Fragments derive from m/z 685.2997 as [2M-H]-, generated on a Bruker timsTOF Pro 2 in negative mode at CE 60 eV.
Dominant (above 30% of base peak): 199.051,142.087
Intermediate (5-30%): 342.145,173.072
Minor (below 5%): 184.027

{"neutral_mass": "343.1532", "formula": "C18H21N3O4", "fragments": "342.145 C18H20N3O4-, 199.051 C11H7N2O2-, 173.072 C10H9N2O-, 142.087 C7H12NO2-", "smiles": "CC1CC(C(=O)O)CN(C(=O)Cc2nn(C)c(=O)c3ccccc23)C1"}
